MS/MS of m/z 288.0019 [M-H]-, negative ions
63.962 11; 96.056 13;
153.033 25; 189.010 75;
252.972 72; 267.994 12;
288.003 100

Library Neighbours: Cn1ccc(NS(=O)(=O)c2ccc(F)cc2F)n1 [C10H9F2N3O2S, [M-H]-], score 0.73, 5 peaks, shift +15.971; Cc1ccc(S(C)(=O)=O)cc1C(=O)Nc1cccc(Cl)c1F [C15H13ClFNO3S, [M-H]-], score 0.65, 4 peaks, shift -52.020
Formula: C10H9ClFN3O2S
Smiles: Cn1ccc(NS(=O)(=O)c2cccc(Cl)c2F)n1
Name: 3-chloro-2-fluoro-N-(1-methyl-1H-pyrazol-3-yl)benzene-1-sulfonamide
Instrument: Orbitrap ID-X, MSn scans merged into one pseudo-MS2
Collision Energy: NCE 20/30/40/60 merged
